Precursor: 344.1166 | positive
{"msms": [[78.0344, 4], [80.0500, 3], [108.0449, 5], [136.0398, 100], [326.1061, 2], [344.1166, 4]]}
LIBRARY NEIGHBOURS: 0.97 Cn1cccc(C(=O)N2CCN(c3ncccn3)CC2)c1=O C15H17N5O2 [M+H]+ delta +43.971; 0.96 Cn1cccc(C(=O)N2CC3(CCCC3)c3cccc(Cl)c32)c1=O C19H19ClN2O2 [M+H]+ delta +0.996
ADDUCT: [M+H]+
FORMULA: C18H18ClN3O2
SMILES: Cn1cccc(C(=O)N2CCN(C3CC3)c3ccc(Cl)cc32)c1=O
INSTRUMENT: Bruker timsTOF Pro 2
COLLISION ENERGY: stepped 20/40/60 eV
CCS: 177.0
